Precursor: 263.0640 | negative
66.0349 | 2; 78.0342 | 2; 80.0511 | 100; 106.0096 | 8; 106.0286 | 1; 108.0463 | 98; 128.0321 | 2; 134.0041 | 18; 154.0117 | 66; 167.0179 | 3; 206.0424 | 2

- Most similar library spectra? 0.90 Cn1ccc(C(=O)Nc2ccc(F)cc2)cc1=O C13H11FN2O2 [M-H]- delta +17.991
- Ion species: [M-H]-
- Monoisotopic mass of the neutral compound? 264.0710
- Candidate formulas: C13H10F2N2O2 (+0.9 ppm), C14H14FO2P (-1.0 ppm), C10H17ClN2O2S (+5.1 ppm), C6H15F2N2O5P (+9.9 ppm); 30 CHNOPSFCl formulas within 10 ppm
- Formula: C13H10F2N2O2
- Label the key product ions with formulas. 154.0117 C7H2F2NO-, 134.0041 C7HFNO-, 106.0096 C6HFN-, 80.0511 C5H6N-
- Anyone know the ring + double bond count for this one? 9
- Structure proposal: Cn1ccc(C(=O)Nc2ccc(F)c(F)c2)cc1=O
- Compound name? N-(3,4-difluorophenyl)-1-methyl-2-oxo-1,2-dihydropyridine-4-carboxamide
- MS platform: Bruker timsTOF Pro 2
- Which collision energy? 40 eV
- CCS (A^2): 156.3
